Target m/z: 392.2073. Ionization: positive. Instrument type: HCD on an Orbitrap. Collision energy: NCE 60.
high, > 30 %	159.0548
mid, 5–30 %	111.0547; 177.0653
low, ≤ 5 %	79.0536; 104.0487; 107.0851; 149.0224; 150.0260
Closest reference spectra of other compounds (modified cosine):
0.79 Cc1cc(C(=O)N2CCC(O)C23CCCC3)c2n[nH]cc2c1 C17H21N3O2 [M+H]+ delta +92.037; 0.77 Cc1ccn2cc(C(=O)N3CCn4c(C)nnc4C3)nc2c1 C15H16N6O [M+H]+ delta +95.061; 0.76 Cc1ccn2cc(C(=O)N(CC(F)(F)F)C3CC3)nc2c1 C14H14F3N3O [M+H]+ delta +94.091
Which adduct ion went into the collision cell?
[M+H]+
Write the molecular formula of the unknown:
C22H25N5O2
Moieties:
amide, benzene ring, pyrrolidine, pyrazole, pyrimidine
Structure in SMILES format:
C1CC2CN(C(=O)c3nn(C)c4ccccc34)CC2(COc2ncc(C)cn2)C1
Which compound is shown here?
3-(3a-{[(5-methylpyrimidin-2-yl)oxy]methyl}-octahydrocyclopenta[c]pyrrole-2-carbonyl)-1-methyl-1H-indazole
